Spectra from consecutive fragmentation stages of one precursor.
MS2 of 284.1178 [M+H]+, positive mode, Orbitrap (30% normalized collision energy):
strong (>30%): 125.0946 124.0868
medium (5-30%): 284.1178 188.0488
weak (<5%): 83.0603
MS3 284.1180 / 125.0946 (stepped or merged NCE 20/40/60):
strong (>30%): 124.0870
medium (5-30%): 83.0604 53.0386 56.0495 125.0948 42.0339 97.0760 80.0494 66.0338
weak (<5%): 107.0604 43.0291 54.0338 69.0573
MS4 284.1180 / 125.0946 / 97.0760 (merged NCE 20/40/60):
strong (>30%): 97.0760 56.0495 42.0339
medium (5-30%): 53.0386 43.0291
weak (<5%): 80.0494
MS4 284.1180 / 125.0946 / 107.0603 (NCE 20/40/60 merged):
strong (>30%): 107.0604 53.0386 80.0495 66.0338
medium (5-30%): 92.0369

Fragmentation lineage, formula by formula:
C11H18N5O2S+, minus C5H7N2O2S gives C6H11N3+, minus CH2N gives C5H9N2+
C11H18N5O2S+, minus C5H7N2O2S gives C6H11N3+, minus H4N gives C6H7N2+
formula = C11H17N5O2S
smiles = CCn1cc(S(=O)(=O)Nc2c(C)c(C)nn2C)cn1
